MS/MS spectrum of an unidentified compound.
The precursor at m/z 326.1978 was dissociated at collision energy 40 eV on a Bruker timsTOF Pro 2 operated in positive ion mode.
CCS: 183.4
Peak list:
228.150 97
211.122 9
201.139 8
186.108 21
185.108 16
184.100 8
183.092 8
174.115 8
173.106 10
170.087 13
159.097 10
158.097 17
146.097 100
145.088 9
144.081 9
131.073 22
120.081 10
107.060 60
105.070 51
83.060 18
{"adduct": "[M+H]+", "precursor_ion": "C18H24N5O+", "formula": "C18H23N5O", "rdbe": "10", "groups": "aniline nitrogen, benzene ring, pyrazole", "smiles": "CCc1noc(C(C)Nc2cnn(-c3cc(C)ccc3C)c2C)n1"}
